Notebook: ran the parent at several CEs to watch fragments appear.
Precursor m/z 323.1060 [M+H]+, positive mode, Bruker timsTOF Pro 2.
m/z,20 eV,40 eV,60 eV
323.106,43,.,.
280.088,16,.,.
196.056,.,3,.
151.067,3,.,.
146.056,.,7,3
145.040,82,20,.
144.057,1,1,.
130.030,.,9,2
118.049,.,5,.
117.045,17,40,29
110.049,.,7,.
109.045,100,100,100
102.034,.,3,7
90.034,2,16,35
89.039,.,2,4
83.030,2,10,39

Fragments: 145.040 C8H5N2O+, 117.045 C7H5N2+, 109.045 C7H6F+
Formula: C16H11FN6O
Smiles: o1nc(Cc2ccc(F)cc2)nc1-c1cccc(-n2cnnn2)c1
